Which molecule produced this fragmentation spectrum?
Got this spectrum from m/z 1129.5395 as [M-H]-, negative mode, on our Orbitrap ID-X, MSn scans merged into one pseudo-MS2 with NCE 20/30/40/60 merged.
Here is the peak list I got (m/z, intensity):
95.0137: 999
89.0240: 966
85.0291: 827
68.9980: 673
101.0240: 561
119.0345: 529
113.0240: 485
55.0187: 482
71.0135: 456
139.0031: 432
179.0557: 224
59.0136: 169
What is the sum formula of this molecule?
C55H86O24
Propose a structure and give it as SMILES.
CC1(CO)C(OC2OC(C(=O)O)C(OC3OC(CO)C(O)C(O)C3O)C(O)C2OC2OC(CO)C(O)C(O)C2O)CCC2(C)C1CCC1(C)C2CC=C2C3CC(C)(C)C(OC(=O)C(C)=CC)C(OC(C)=O)C3(CO)C(O)CC21C
Title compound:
Escin
Occurs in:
Aesculus hippocastanum, Aesculus chinensis, Aesculus turbinata, Aesculus indica
